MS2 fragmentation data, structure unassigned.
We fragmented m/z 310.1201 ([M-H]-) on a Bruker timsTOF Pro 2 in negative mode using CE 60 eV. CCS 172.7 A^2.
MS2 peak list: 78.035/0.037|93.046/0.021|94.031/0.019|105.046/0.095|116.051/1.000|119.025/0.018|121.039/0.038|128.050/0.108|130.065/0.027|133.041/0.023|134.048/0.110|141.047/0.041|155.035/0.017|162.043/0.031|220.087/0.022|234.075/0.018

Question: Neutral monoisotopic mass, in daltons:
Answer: 311.1270
Question: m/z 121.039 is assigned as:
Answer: C6H5N2O-
Question: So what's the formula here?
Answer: C17H17N3O3
Question: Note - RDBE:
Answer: 11
Question: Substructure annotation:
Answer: ester, amide, methoxy, benzene ring, indole
Question: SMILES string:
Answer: COC(=O)c1[nH]c(C)cc1NC(=O)Cc1c[nH]c2ccccc12
